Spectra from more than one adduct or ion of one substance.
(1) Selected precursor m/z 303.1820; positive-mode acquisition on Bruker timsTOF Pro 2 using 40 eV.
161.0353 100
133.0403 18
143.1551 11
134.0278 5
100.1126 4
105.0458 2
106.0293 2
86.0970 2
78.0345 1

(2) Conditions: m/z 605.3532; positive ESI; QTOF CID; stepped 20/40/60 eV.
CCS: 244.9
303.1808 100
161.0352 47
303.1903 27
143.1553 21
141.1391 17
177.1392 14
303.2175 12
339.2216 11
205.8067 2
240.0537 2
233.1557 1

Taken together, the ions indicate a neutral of 302.1747 from 303.1820 as [M+H]+; 302.1730 from 605.3532 as [2M+H]+.
What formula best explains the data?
C16H22N4O2
Dominant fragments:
from the [M+H]+ precursor, 161.0353 C8H5N2O2+; 143.1551 C8H19N2+; 133.0403 C7H5N2O+; 100.1126 C6H14N+
Please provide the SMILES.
CCC1CN(C)CCCN1C(=O)c1cc(-c2ccoc2)n[nH]1
